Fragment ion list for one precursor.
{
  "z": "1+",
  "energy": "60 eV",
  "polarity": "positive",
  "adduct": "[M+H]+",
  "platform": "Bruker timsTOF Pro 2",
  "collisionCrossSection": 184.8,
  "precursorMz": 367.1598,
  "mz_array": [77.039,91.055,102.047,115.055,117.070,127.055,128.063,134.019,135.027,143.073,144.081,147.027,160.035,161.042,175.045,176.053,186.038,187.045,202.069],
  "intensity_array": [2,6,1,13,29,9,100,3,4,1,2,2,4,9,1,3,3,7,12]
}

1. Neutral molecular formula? C20H22N4OS
2. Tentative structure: C(#C)CCC1(CCC(=O)NC(C)c2ccc(-c3csc(C)n3)cc2)N=N1
